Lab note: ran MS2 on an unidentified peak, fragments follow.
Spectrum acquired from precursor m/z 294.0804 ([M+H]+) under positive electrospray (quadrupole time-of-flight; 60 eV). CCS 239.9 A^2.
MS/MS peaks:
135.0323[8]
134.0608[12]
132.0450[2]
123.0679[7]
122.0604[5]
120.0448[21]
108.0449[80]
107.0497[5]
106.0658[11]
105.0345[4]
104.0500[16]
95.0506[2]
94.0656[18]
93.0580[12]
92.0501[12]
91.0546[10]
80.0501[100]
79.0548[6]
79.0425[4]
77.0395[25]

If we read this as [M+H]+, the neutral should be 294.0804 - 1.0073 = 293.0731 Da.
Elemental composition C14H15NO4S (+3.2 ppm, RDBE 8), picked from 42 formulas within 10 ppm.
Working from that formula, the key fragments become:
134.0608 C8H8NO+, loss of C6H8O3S
120.0448 C7H6NO+, loss of C7H10O3S
108.0449 C6H6NO+, loss of C8H10O3S
104.0500 C7H6N+, loss of C7H10O4S
94.0656 C6H8N+, loss of C8H8O4S
93.0580 C6H7N+, loss of C8H9O4S
92.0501 C6H6N+, loss of C8H10O4S
80.0501 C5H6N+, loss of C9H10O4S
77.0395 C6H5+, loss of C8H11NO4S; phenyl
Substructures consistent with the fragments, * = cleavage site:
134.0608 *CC(=O)Nc1ccccc1*
120.0448 *Nc1ccccc1OC
108.0449 *Nc1ccccc1O*
94.0656 *Nc1ccccc1*
Spectrum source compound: c1cc(S(=O)CC(=O)Nc2ccccc2OC)c(C)o1, C14H15NO4S.
